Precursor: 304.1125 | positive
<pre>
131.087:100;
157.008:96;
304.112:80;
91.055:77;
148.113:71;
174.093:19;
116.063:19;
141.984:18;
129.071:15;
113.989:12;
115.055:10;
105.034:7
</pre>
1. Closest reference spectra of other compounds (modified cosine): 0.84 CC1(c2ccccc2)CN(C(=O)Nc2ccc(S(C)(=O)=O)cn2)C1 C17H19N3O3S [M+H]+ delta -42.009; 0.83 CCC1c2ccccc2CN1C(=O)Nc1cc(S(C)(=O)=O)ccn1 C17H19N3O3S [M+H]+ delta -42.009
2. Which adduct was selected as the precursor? [M+H]+
3. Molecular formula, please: C15H17N3O2S
4. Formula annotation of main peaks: 174.093 C11H12NO+; 157.008 C5H5N2O2S+; 148.113 C10H14N+; 131.087 C10H11+; 91.055 C7H7+
5. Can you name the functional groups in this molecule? methoxy; urea; benzene ring; pyrrolidine; thiazole
6. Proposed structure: COc1cnc(NC(=O)N2CCC(c3ccccc3)C2)s1
7. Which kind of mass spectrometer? Bruker timsTOF Pro 2
8. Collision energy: 20/40/60 eV combined
